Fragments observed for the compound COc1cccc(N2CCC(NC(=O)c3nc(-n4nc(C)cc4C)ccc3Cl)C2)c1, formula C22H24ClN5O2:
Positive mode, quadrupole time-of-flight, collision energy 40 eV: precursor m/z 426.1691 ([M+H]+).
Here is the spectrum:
133.0896 ... 2 (C9H11N+); 134.0610 ... 4 (C8H8NO+); 136.0765 ... 9 (C8H10NO+); 148.0764 ... 6 (C9H10NO+); 161.0842 ... 11; 171.0798 ... 9; 174.0921 ... 8 (C11H12NO+); 176.1077 ... 100 (C11H14NO+); 191.1186 ... 3 (C11H15N2O+); 206.0487 ... 16 (C10H9ClN3+); 208.0642 ... 5 (C10H11ClN3+); 219.1134 ... 6 (C12H15N2O2+); 234.0433 ... 4 (C11H9ClN3O+); 426.1700 ... 8 (C22H25ClN5O2+)
Ion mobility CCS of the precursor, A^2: 209.4
